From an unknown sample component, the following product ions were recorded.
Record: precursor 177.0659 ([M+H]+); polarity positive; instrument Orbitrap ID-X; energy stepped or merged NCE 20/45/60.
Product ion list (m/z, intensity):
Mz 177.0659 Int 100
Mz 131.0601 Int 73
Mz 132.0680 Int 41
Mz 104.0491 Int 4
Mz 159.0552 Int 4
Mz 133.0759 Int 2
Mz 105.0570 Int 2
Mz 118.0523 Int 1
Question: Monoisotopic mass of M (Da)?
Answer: 176.0586
Question: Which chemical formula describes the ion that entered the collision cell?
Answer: C9H9N2O2+
Question: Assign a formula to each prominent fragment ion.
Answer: 159.0552 C9H7N2O+; 132.0680 C8H8N2+; 131.0601 C8H7N2+
Question: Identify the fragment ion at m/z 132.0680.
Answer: C8H8N2+
Question: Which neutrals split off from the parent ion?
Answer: H2O (water) to 159.0552; CH2O2 (formic acid (or H2O + CO)) to 131.0601
Question: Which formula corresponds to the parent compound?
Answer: C9H8N2O2
Question: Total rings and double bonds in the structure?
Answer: 7
Question: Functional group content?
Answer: carboxylic acid; pyridine
Question: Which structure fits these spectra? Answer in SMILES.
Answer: O=C(O)Cc1c[nH]c2cnccc12
